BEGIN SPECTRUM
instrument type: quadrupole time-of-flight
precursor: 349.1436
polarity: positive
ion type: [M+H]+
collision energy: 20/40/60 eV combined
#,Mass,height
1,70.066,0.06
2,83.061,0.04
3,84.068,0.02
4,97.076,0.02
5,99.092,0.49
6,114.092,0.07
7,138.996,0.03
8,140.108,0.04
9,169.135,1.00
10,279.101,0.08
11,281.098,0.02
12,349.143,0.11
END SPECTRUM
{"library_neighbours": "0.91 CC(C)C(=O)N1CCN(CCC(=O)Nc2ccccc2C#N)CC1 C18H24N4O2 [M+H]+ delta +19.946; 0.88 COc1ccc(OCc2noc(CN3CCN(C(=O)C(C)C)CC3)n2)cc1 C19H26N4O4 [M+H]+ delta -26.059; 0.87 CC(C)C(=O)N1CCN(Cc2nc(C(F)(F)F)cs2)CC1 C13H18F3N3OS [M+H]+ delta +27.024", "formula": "C17H21ClN4O2", "precursor_ion": "C17H22ClN4O2+", "smiles": "CC(C)C(=O)N1CCN(Cc2noc(-c3ccc(Cl)cc3)n2)CC1"}
